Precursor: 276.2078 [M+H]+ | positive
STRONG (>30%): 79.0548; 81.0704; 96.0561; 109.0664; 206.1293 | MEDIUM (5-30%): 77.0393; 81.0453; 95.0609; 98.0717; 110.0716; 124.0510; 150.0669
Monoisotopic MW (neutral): 275.1998
Candidate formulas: C13H26FN3O2 (-1.4 ppm), C16H25N3O (+2.8 ppm), C15H30ClNO (-3.9 ppm), C9H22FN9 (+8.4 ppm), C13H29N3OS (-9.5 ppm); 6 CHNOPSFCl formulas within 10 ppm
Determine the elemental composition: C16H25N3O
Which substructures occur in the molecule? amide, pyrazole
Tentative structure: Cc1c(NC(=O)C2CC2C2CC2)cnn1CCC(C)C
Instrument: Bruker timsTOF Pro 2
CE: 40 eV
Collision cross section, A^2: 180.3
